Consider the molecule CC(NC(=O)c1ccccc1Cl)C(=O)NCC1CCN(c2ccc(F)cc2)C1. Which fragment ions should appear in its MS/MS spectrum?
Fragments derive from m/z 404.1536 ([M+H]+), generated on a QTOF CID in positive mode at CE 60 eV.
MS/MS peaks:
mz_array: [138.995, 111.000, 178.103, 176.088, 75.023, 122.040]
intensity_array: [100, 23, 6, 3, 3, 2]
ann: ["C7H4ClO+", "C6H4Cl+", "C11H13FN+", "C11H11FN+", "C6H3+", "C7H5FN+"]
CCS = 189.8
